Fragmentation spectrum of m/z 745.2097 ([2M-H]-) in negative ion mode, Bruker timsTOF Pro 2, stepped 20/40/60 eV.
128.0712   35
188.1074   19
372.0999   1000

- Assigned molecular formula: C20H20ClNO4
- Identify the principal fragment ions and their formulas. 372.0999 C20H19ClNO4-, 128.0712 C6H10NO2-
- Proposed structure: O=C(O)C1CCN(C(=O)c2ccccc2OCc2ccccc2Cl)CC1
